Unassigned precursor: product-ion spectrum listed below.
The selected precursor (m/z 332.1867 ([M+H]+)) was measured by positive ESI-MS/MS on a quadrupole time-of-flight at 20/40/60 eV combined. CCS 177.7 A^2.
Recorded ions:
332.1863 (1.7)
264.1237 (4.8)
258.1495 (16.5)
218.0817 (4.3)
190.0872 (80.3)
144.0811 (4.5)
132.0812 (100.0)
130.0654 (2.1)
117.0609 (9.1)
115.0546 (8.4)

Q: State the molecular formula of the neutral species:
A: C19H25NO4
Q: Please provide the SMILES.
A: C(C)OC(=O)C1(NC(=O)COC2CCCC2)Cc2ccccc2C1
